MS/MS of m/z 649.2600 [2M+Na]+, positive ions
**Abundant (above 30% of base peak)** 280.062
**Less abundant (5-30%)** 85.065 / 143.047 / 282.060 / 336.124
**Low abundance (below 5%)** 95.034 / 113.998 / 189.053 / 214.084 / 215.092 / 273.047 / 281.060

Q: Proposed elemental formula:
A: C15H23NO4S
Q: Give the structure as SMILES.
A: C(C)(C)(C)S(=O)(=O)CCNC(=O)COc1ccc(C)cc1
Q: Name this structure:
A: 2-(4-methylphenoxy)-N-[2-(2-methylpropane-2-sulfonyl)ethyl]acetamide
Q: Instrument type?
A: Bruker timsTOF Pro 2
Q: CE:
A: 60 eV
Q: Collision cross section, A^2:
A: 258.0
